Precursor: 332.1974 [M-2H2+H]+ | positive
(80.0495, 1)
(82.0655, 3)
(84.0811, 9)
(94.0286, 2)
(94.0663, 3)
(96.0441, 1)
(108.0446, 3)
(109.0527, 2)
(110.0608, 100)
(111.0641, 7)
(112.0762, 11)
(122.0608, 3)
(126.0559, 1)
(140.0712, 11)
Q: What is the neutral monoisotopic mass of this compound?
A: 335.2209
Q: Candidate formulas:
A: C11H29N9OS (-0.5 ppm), C18H29N3O3 (+1.6 ppm), C18H32ClF2N (+6.8 ppm); 16 CHNOPSFCl formulas within 10 ppm
Q: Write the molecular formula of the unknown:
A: C18H29N3O3
Q: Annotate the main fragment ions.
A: 140.0712 C7H10NO2+; 112.0762 C6H10NO+; 110.0608 C6H8NO+
Q: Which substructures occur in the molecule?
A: amide; alcohol; pyrazole
Q: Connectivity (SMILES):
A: CCn1nc(C(=O)NC2(CCO)CCCC2)c2c1C(C)OC(C)C2
Q: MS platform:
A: Bruker timsTOF Pro 2
Q: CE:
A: 60 eV
Q: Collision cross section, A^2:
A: 175.3
